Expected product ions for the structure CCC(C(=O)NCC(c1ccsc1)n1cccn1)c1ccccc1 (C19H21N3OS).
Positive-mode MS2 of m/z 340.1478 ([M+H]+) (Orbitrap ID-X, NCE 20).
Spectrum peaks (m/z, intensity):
over 30%: m/z 119.0851 [C9H11+]; 126.0367 [C6H8NS+]; 272.1104 [C16H18NOS+]
up to 5%: m/z 91.0539 [C7H7+]
